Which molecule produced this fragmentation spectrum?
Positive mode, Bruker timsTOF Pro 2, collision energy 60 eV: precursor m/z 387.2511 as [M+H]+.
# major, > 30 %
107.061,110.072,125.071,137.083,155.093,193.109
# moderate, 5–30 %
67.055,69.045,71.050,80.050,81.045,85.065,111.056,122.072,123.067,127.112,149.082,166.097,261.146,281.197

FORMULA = C20H30N6O2
SMILES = n1(CC2CN(c3cc(NC4CCCOC4C(C)C)ncn3)CCO2)cccn1
